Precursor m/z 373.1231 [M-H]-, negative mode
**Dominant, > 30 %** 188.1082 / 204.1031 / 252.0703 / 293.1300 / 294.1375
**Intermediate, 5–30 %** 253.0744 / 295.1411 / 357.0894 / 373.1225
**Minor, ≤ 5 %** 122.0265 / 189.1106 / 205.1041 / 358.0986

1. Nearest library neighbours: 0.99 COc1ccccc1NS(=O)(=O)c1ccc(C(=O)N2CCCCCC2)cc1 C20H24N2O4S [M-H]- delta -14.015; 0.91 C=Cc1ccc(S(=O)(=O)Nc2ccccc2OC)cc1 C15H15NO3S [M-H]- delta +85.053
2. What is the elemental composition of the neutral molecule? C19H22N2O4S
3. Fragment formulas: 358.0986 C18H18N2O4S-, 357.0894 C18H17N2O4S-, 252.0703 C12H14NO3S-, 188.1082 C12H14NO-
4. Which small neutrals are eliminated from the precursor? CH3 (a methyl radical) to 358.0986
5. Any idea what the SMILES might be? COc1ccccc1NS(=O)(=O)c1ccc(C(=O)N2CCCCC2)cc1
6. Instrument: Bruker timsTOF Pro 2
7. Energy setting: 40 eV
8. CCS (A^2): 190.7
